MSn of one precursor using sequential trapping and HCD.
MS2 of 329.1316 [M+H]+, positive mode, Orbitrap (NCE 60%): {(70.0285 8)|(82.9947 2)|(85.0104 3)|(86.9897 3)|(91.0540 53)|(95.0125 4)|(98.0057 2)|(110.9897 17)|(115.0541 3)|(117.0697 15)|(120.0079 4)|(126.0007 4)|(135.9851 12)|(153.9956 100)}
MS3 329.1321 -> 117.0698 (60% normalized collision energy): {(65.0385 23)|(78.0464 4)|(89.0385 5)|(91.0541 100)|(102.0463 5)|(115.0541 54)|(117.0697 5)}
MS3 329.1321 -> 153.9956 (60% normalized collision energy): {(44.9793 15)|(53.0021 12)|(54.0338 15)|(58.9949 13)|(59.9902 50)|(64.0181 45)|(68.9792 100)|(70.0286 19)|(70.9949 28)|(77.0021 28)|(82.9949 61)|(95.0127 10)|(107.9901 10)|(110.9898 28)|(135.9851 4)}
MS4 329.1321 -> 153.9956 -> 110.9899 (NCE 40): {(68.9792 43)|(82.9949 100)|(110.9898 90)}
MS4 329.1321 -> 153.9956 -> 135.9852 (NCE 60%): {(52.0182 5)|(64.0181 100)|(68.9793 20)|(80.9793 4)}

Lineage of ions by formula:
C18H21N2O2S+ -(C9H12N2O2S)-> C9H9+
C18H21N2O2S+ -(C12H17N)-> C6H4NO2S+ -(CHNO)-> C5H3OS+
C18H21N2O2S+ -(C12H17N)-> C6H4NO2S+ -(H2O)-> C6H2NOS+
Q: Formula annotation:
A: C18H20N2O2S
Q: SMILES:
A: NC(=O)c1csc(C(=O)N2CCCC2CCc2ccccc2)c1
